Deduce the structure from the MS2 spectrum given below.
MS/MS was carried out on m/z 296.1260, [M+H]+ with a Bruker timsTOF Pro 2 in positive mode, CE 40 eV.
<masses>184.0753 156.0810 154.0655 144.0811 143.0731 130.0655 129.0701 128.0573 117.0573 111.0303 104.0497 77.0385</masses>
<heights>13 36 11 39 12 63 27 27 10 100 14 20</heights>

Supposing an [M+H]+ ion, M works out to 296.1260 - 1.0073 = 295.1187 Da.
10 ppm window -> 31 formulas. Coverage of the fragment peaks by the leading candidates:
C14H13N7O +1.9 ppm, 100%
C11H14FN7O2 -2.0 ppm, 100%
C12H18N5O2P -3.7 ppm, 100%
Fragment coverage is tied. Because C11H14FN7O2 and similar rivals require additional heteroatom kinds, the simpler C14H13N7O is chosen (+1.9 ppm; RDBE 12).
What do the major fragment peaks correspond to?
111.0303 C3H3N4O+, loss of C11H11N3
77.0385 C6H5+, loss of C8H9N7O; phenyl
Fragment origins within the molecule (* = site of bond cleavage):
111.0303 *C(=O)Nc1nnc[nH]1
77.0385 *c1ccccc1
Spectrum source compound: O=C(Nc1nnc[nH]1)c1nnn(-c2ccccc2)c1C1CC1, C14H13N7O.
